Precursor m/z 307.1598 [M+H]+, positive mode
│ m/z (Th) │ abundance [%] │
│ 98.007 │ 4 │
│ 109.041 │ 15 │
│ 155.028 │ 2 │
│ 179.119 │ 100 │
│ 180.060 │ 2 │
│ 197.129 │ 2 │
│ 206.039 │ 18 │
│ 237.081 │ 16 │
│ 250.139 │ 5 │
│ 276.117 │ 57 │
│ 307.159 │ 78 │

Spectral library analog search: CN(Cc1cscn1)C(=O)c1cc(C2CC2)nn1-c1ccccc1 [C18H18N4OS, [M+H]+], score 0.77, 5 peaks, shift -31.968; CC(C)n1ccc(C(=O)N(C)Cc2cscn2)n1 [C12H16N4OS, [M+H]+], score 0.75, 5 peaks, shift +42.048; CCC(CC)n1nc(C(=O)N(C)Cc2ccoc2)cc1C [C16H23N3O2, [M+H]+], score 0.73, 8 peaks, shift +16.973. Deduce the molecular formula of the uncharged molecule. C15H22N4OS. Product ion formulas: 276.117 C14H18N3OS+, 206.039 C9H8N3OS+, 179.119 C10H15N2O+. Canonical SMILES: CCC(CC)n1nc(C(=O)N(C)Cc2cscn2)cc1C. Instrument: Bruker timsTOF Pro 2. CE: 20 eV. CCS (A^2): 170.8.
